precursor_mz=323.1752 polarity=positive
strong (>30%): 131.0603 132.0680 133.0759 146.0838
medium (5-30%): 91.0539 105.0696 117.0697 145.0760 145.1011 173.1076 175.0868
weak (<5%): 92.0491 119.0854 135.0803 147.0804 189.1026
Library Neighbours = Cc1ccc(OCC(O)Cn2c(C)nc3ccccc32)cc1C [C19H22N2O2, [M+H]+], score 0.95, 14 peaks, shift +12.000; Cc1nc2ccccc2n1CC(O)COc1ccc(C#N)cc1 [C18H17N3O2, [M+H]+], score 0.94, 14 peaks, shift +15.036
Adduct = [M+H]+
Formula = C20H22N2O2
Precursor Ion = C20H23N2O2+
Groups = alcohol; benzene ring; imidazole
Smiles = c1cc(OCC(O)Cn2c(C)nc3ccccc32)cc2c1CCC2
Instrument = Orbitrap ID-X
Collision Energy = 60% (normalized)
